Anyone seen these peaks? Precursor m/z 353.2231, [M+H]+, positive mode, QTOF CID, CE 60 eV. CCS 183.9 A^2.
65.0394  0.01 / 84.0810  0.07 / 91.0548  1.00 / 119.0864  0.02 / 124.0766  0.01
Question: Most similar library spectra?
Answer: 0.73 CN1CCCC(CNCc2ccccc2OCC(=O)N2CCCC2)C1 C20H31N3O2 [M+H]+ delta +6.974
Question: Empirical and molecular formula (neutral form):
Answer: C22H28N2O2
Question: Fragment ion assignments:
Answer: 91.0548 C7H7+; 84.0810 C5H10N+
Question: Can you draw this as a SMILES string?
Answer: CCC(C(=O)N1CCC(Nc2cccc(OC)c2)CC1)c1ccccc1
